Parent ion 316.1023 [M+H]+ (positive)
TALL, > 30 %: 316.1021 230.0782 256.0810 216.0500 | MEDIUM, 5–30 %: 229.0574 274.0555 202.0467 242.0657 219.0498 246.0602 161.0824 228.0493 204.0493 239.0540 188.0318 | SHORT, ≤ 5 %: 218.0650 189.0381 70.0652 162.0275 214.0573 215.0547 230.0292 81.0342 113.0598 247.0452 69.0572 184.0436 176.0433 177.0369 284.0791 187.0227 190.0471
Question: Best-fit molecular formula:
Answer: C12H12F3N5O2
Question: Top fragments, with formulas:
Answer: 274.0555 C9H7F3N5O2+, 256.0810 C10H9F3N5+, 216.0500 C7H5F3N5+
Question: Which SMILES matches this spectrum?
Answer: COC(=O)C1CCCN1c1cc(C(F)(F)F)nc2ncnn12
Question: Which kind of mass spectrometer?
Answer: Bruker timsTOF Pro 2
Question: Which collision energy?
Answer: 40 eV
Question: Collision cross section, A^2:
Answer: 163.6
